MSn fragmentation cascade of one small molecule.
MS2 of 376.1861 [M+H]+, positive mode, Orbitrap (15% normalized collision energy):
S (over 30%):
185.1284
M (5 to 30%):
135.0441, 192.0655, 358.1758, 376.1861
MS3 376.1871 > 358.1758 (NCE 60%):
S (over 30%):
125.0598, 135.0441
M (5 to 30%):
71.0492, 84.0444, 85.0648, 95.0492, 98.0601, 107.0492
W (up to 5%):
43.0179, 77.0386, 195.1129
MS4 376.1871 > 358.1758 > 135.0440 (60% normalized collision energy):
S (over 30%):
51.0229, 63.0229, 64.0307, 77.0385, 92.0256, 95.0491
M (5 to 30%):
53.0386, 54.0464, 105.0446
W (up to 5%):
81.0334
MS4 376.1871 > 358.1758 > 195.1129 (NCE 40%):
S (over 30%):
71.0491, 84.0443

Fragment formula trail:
C19H26N3O5+ -(H2O)-> C19H24N3O4+ -(C11H17N3O2)-> C8H7O2+
C19H26N3O5+ -(H2O)-> C19H24N3O4+ -(C9H9NO2)-> C10H15N2O2+
{"formula": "C19H25N3O5", "smiles": "COc1cccc(C(=O)NCC(=O)NC2CCC(=O)NC2C2CCCO2)c1"}
